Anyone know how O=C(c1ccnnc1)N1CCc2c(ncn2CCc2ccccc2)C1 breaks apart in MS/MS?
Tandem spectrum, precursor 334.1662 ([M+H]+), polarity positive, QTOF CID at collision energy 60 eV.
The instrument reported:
77.0400	40	C6H5+
79.0556	35	C6H7+
80.0379	3	C4H4N2+
80.0503	3
103.0551	39	C8H7+
105.0706	100	C8H9+
109.0404	3	C5H5N2O+
136.0513	7	C6H6N3O+
Ion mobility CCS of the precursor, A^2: 182.5
